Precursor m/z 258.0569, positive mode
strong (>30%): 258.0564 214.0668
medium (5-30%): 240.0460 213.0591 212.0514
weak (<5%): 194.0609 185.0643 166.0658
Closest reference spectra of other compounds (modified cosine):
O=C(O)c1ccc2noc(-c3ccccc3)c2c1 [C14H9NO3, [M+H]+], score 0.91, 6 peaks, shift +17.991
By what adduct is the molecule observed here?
[M+H]+
Formula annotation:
C14H8FNO3
Assign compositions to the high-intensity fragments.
240.0460 C14H7FNO2+; 214.0668 C13H9FNO+; 213.0591 C13H8FNO+; 212.0514 C13H7FNO+; 185.0643 C12H8FN+
RDB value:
11
Which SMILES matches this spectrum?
O=C(O)c1ccc2noc(-c3ccc(F)cc3)c2c1
Which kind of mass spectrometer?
Bruker timsTOF Pro 2
Energy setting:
20 eV
Collision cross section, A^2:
154.4
